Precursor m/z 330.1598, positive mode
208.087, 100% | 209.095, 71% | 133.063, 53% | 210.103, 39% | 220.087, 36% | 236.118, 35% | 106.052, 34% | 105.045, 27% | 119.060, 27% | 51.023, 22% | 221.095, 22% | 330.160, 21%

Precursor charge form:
[M+H]+
What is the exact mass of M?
329.1528
What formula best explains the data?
C21H19N3O
Structure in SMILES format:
c1ccc(Nc2nc3ccccc3n2CCOc2ccccc2)cc1
Instrument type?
Orbitrap ID-X, MSn scans merged into one pseudo-MS2
CE:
stepped or merged NCE 20/40/45/60
